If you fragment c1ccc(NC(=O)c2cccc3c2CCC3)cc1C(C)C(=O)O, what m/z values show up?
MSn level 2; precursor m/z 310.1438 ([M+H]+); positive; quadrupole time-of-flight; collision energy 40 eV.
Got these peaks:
picco 91.0549 int. 6 = C7H7+, picco 103.0549 int. 2 = C8H7+, picco 115.0547 int. 18 = C9H7+, picco 117.0705 int. 42 = C9H9+, picco 128.0499 int. 6 = C9H6N+
picco 143.0496 int. 31 = C10H7O+, picco 145.0653 int. 100 = C10H9O+, picco 148.0759 int. 2 = C9H10NO+, picco 264.1388 int. 6 = C18H18NO+
